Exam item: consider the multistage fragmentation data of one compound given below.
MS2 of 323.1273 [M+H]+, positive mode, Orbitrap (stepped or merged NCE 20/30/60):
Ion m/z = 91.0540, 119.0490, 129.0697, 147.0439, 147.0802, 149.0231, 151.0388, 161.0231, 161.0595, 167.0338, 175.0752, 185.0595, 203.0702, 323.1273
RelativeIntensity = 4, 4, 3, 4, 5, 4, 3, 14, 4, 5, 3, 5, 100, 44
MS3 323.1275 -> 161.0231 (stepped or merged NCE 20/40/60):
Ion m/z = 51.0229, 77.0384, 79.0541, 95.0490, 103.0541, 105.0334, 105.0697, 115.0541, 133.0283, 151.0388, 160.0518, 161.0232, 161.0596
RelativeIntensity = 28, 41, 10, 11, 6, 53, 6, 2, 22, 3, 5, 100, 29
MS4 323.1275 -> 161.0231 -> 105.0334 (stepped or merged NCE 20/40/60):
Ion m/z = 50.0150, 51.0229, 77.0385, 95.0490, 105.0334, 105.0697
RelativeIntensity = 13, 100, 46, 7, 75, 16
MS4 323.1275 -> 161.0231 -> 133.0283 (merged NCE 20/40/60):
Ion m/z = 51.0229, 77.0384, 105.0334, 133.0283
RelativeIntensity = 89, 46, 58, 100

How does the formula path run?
C20H19O4+ -(C11H14O)-> C9H5O3+ -(C2O2)-> C7H5O+
C20H19O4+ -(C11H14O)-> C9H5O3+ -(CO)-> C8H5O2+
{"formula": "C20H18O4", "np_class": "Shikimates and Phenylpropanoids > Flavonoids", "smiles": "c1cc(C(=O)C=Cc2ccc(O)cc2)c(O)c2c1OC(C)(C)C=C2", "name": "Isobavachromene"}
